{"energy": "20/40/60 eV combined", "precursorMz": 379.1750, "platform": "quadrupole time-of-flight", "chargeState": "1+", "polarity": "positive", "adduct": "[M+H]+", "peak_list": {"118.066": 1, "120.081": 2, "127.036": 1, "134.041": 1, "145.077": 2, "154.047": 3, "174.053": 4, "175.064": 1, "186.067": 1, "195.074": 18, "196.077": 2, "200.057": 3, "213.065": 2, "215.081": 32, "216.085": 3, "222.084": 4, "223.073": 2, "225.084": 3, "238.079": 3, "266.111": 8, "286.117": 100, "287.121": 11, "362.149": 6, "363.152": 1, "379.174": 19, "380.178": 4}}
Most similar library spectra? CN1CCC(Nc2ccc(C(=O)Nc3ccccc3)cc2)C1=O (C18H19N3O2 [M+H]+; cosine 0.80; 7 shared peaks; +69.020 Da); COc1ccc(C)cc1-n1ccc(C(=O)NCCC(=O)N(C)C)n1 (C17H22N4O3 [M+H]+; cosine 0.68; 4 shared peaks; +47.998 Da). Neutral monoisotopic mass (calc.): 378.1667. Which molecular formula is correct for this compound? C19H21F3N4O. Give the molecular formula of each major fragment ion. 362.149 C19H19F3N3O+; 286.117 C13H15F3N3O+; 266.111 C13H14F2N3O+; 238.079 C11H10F2N3O+; 225.084 C11H11F2N2O+; 215.081 C10H10F3N2+; 174.053 C8H7F3N+. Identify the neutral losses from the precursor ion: H3N (ammonia) to 362.149. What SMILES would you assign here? c1cccc(NCCNC(=O)C2CCc3nc(C)nc(C(F)(F)F)c3C2)c1. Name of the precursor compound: 2-methyl-N-[2-(phenylamino)ethyl]-4-(trifluoromethyl)-5,6,7,8-tetrahydroquinazoline-6-carboxamide.
